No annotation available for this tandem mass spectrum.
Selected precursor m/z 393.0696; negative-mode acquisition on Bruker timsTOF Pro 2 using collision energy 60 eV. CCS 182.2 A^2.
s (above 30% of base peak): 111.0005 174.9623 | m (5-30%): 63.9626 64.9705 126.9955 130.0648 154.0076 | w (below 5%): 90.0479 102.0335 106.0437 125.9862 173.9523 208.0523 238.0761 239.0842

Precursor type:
[M-H]-
State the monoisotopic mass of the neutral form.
394.0754
Parent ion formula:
C18H18ClN2O4S-
Fragment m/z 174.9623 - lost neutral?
C12H14N2O2
Give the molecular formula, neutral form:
C18H19ClN2O4S
Structural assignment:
c1cc(CN2CCN(S(=O)(=O)c3cccc(Cl)c3)CC2)ccc1C(=O)O
Compound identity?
4-{[4-(3-chlorobenzenesulfonyl)piperazin-1-yl]methyl}benzoic acid
